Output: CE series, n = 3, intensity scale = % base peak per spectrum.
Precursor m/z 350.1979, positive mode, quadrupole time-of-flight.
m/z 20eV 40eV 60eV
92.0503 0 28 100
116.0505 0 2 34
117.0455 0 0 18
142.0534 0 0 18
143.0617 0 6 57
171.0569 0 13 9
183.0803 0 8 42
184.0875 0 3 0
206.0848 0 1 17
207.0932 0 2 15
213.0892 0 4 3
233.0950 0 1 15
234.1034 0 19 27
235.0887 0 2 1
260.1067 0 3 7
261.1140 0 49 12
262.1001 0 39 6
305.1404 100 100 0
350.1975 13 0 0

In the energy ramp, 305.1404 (C18H17N4O+) starts as the base peak and 92.0503 (C6H6N+) ends as it.
adduct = [M+H]+
fragments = 305.1404 C18H17N4O+, 262.1001 C16H12N3O+, 261.1140 C16H13N4+, 207.0932 C14H11N2+, 206.0848 C14H10N2+, 171.0569 C10H7N2O+, 143.0617 C9H7N2+, 142.0534 C9H6N2+
formula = C20H23N5O
name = N-[2-(dimethylamino)ethyl]-3-(1H-pyrazol-1-yl)-N-[(pyridin-4-yl)methyl]benzamide
smiles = CN(C)CCN(Cc1ccncc1)C(=O)c1cccc(-n2cccn2)c1
